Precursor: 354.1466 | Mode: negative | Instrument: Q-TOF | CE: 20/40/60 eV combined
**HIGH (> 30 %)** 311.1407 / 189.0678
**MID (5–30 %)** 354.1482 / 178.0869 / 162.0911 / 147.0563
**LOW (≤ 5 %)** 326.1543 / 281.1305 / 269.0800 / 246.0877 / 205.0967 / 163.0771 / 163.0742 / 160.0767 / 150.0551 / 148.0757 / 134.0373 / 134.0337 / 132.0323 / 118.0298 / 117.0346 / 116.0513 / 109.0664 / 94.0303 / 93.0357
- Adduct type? [M-H]-
- Neutral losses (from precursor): CHNO (isocyanic acid) to 311.1407
- MolecularFormula: C19H21N3O4
- Enter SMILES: C#CC(NC(=O)Cc1nnc(-c2ccccc2OC)o1)C1CCOCC1
